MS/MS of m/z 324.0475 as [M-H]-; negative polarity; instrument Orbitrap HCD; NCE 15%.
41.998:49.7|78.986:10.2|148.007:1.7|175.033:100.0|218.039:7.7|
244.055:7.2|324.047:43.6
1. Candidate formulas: C11H17FNO5PS (-0.4 ppm), C12H11N3O8 (+0.5 ppm), C14H8FN7S (+0.6 ppm), C13H15N3O3S2 (-2.2 ppm), C21H8FNO2 (+2.7 ppm); 41 CHNOPSFCl formulas within 5 ppm
2. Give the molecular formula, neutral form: C13H15N3O3S2
3. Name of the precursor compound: 3-(2-methanesulfonylethyl)-1-(3-phenyl-1,2-thiazol-5-yl)urea
4. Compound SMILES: CS(=O)(=O)CCNC(=O)Nc1cc(-c2ccccc2)ns1
